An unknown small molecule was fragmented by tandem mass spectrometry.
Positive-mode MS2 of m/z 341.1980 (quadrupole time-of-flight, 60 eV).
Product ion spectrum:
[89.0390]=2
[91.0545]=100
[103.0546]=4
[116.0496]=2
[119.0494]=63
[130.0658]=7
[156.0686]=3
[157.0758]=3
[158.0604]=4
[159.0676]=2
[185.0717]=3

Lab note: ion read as [M+H]+, so M = 341.1980 - 1.0073 = 340.1907 Da.
My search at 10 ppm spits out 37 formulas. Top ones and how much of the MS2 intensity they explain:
C16H25FN4O3 -1.0 ppm, 93%
C19H24N4O2 +2.3 ppm, 98%
C12H21FN10O +6.9 ppm, 99%
C16H28N4O2S -7.6 ppm, 94%
Tie-break: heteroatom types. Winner C19H24N4O2 (+2.3 ppm, RDBE 10); runner-up C12H21FN10O needs more element kinds.
With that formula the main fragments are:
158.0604 C10H8NO+, loss of C9H17N3O
157.0758 C10H9N2+, loss of C9H16N2O2
130.0658 C9H8N+, loss of C10H17N3O2
119.0494 C8H7O+, loss of C11H18N4O
103.0546 C8H7+, loss of C11H18N4O2
91.0545 C7H7+, loss of C12H18N4O2; benzyl/tropylium
Structural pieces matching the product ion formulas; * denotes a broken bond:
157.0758 *c1cccc(Cn2ccnc2)c1
119.0494 *Cc1cccc(C(*)=O)c1
91.0545 *Cc1cccc(*)c1
Identified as CC(=O)N(C)C1CCN(C(=O)c2cccc(Cn3ccnc3)c2)CC1 (molecular formula C19H24N4O2).
